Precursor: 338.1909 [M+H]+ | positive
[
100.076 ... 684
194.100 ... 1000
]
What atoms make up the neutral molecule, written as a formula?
C17H27N3O2S
Any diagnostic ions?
100.076 = methylene-morpholinium
Structure, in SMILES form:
O=C(CN1CCOCC1)NCCc1nc(C2CCCCC2)cs1
Instrument:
Bruker timsTOF Pro 2
Which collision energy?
40 eV
CCS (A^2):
186.6
